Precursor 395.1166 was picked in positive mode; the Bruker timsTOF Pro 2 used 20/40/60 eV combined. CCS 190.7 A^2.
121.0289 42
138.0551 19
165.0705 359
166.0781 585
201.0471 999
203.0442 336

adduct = [M+H]+
neutral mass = 394.1084
candidate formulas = C22H19ClN2O3 (+2.3 ppm), C10H27N4O6PS2 (-4.2 ppm), C13H23N4O6PS (+4.4 ppm), C17H21F3O5S (+8.0 ppm); 181 CHNOPSFCl formulas within 10 ppm
formula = C22H19ClN2O3
precursor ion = C22H20ClN2O3+
smiles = C(NC(=O)COc1ccc(C(N)=O)cc1)(c1ccccc1)c1ccc(Cl)cc1
